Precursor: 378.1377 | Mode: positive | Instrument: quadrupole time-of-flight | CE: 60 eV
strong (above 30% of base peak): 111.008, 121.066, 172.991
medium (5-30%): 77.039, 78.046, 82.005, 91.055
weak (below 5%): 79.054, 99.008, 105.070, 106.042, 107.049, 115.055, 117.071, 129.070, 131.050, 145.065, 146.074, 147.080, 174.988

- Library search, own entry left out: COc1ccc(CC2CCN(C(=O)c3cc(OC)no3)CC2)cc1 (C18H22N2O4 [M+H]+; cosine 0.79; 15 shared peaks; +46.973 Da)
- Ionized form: [M+H]+
- Molecular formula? C19H23NO5S
- What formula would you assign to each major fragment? 172.991 C6H5O4S+; 121.066 C8H9O+; 91.055 C7H7+; 78.046 C6H6+; 77.039 C6H5+
- Peaks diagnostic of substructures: 121.066 = methoxybenzyl; 107.049 = hydroxybenzyl; 91.055 = benzyl/tropylium; 77.039 = phenyl
- Anyone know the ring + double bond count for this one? 9
- Please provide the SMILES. COc1ccc(CC2CCN(C(=O)c3ccc(S(C)(=O)=O)o3)CC2)cc1
